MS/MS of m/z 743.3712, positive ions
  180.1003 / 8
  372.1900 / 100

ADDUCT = [2M+H]+
NEUTRAL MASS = 371.1821
FORMULA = C18H24F3N3O2
SMILES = C1(C(F)(F)F)CCN(CC(=O)Nc2cccc(C(=O)N(C)C)c2)C1(C)C
INSTRUMENT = Bruker timsTOF Pro 2
COLLISION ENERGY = 40 eV
CCS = 261.3
